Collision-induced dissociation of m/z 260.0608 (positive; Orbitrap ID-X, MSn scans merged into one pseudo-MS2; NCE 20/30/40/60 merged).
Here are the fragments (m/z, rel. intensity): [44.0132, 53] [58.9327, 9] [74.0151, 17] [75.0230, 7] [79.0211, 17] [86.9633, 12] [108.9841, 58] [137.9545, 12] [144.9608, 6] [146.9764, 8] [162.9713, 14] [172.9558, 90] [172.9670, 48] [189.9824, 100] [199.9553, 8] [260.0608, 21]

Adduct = [M+H]+
Formula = C12H15Cl2NO
Groups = amide, benzene ring, aryl chloride
Smiles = CCCC(C)NC(=O)c1ccc(Cl)c(Cl)c1
